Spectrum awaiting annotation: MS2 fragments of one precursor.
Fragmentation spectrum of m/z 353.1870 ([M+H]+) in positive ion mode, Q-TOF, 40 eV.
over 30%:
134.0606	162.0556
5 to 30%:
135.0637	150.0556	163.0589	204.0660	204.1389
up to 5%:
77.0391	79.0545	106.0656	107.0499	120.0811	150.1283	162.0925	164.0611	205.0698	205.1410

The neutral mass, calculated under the [M+H]+ assumption, is 353.1870 - 1.0073 = 352.1797 Da.
Mass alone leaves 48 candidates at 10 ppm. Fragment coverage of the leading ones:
C18H25FN2O4 -0.3 ppm, 90%
C21H24N2O3 +2.9 ppm, 90%
C15H25N6O2P +5.9 ppm, 88%
C18H28N2O3S -6.6 ppm, 90%
Tied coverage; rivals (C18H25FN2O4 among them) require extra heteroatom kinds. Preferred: C21H24N2O3, +2.9 ppm, RDBE 11.
Working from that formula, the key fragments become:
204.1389 C13H18NO+, loss of C8H7NO2
204.0660 C11H10NO3+, loss of C10H15N
162.0556 C9H8NO2+, loss of C12H17NO
150.0556 C8H8NO2+, loss of C13H17NO
134.0606 C8H8NO+, loss of C13H17NO2
107.0499 C7H7O+, loss of C14H18N2O2
Product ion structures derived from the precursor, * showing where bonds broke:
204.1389 *CCC(=O)N(C)c1ccc(C(C)C)cc1
204.0660 *C(=O)CCN1C(=O)COc2ccccc21
162.0556 *CN1C(=O)COc2ccccc21
150.0556 *N1C(=O)COc2ccccc21
Solution: N-methyl-3-(3-oxo-3,4-dihydro-2H-1,4-benzoxazin-4-yl)-N-[4-(propan-2-yl)phenyl]propanamide (C21H24N2O3), SMILES O=C(CCN1C(=O)COc2ccccc21)N(C)c1ccc(C(C)C)cc1.
